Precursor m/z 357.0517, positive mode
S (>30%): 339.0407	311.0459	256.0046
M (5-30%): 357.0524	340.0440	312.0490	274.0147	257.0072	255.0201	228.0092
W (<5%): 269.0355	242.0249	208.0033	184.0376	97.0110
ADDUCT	[M+H]+
CANDIDATE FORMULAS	C15H11F3N2O3S (+0.5 ppm), C19H13ClO5 (-2.0 ppm), C10H15ClFN4O5P (-2.4 ppm), C10H6F2N8O5 (+4.2 ppm); 160 CHNOPSFCl formulas within 10 ppm
FORMULA	C15H11F3N2O3S
SMILES	C(F)(F)(F)c1cccc(-c2nc(C(=O)NC3(C(=O)O)CC3)cs2)c1
NAME	1-{2-[3-(trifluoromethyl)phenyl]-1,3-thiazole-4-amido}cyclopropane-1-carboxylic acid
INSTRUMENT	Bruker timsTOF Pro 2
COLLISION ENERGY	20/40/60 eV combined
CCS	179.5
